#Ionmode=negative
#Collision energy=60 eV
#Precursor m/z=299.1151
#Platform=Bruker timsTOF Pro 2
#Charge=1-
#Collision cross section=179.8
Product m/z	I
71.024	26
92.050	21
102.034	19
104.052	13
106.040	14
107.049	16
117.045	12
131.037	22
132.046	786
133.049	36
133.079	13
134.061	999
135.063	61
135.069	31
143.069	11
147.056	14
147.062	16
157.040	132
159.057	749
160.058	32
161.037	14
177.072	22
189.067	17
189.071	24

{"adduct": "[M-H]-", "candidate_formulas": "C15H16N4O3 (+0.5 ppm), C9H17N8O2P (+3.9 ppm), C12H22F2O4S (+5.6 ppm), C11H22ClFN2O4 (-9.5 ppm); 36 CHNOPSFCl formulas within 10 ppm", "formula": "C15H16N4O3", "fragments": "159.057 C9H7N2O-; 134.061 C8H8NO-; 132.046 C8H6NO-", "groups": "amide; pyridine", "smiles": "O=C(NCc1nc(C2CC2)no1)c1cc2c([nH]c1=O)CCC2"}
